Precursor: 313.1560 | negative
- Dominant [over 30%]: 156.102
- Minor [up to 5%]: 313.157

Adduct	[M-H]-
Candidate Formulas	C18H22N2O3 (+0.7 ppm), C13H25F3N2OS (-2.2 ppm), C15H23FN2O4 (-2.9 ppm), C13H23ClN6O (+3.5 ppm), C12H23N6O2P (+4.0 ppm); 18 CHNOPSFCl formulas within 5 ppm
Formula	C18H22N2O3
Fragments	156.102 C8H14NO2-
Smiles	Cc1[nH]c2ccccc2c1C(=O)N1CCCC(CCC(=O)O)C1
Instrument	Orbitrap ID-X
Collision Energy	30% (normalized)
